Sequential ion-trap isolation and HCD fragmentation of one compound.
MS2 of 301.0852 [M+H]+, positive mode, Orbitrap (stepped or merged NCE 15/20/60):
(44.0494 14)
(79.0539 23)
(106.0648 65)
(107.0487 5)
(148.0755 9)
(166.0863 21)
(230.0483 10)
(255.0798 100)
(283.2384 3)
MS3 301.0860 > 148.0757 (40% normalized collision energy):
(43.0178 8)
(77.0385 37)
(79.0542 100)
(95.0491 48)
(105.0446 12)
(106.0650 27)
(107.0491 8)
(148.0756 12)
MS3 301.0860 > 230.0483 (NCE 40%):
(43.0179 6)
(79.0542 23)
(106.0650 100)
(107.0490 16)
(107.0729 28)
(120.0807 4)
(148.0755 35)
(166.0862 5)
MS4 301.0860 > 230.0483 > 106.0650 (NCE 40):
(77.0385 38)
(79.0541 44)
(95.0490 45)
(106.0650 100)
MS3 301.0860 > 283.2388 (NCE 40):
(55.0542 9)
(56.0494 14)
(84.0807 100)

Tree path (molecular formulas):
C12H17N2O5S+ -(C3H7NO4S)-> C9H10NO+
C12H17N2O5S+ -(C3H5NO)-> C9H12NO4S+ -(C2H4O4S)-> C7H8N+
{"formula": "C12H16N2O5S", "smiles": "CC(=O)Nc1ccc(C)c(S(=O)(=O)N(C)CC(=O)O)c1"}
